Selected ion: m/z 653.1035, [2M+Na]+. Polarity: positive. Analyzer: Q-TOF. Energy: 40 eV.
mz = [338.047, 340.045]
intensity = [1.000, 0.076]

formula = C16H13NO4S
precursor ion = C32H26N2NaO8S2+
fragments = 338.047 C16H13NNaO4S+
